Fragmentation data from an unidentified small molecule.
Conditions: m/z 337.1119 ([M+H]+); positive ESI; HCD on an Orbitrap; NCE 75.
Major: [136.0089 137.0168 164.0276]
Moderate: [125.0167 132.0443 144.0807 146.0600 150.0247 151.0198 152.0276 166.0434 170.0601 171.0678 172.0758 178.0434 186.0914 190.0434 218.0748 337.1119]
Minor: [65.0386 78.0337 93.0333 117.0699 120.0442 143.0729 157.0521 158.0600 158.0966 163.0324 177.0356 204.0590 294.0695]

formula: C18H16N4OS
smiles: n1c(C2CCCN(c3nc4cnccc4s3)C2)oc2ccccc12
